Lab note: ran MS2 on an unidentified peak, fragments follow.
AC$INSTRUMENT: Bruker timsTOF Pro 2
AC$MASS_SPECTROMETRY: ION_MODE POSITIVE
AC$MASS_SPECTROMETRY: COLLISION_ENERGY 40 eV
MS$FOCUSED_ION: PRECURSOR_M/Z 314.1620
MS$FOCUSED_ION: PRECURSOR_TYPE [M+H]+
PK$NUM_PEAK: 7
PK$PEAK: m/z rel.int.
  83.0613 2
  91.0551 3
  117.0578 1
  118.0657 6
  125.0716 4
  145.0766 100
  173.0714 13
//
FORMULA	C16H19N5O2
SMILES	Cc1nc(C(C)(C)NC(=O)Cc2nn(C)c3ccccc23)no1
